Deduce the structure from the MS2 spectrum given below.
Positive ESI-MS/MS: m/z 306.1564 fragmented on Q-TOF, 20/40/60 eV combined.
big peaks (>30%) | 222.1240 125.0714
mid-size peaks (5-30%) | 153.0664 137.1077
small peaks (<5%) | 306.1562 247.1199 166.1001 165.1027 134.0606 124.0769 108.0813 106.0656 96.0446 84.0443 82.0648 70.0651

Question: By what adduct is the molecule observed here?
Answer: [M+H]+
Question: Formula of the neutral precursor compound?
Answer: C14H19N5O3
Question: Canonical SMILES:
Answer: Cc1nc(C2CCCN2Cc2cc(=O)n(C)c(=O)n2C)no1
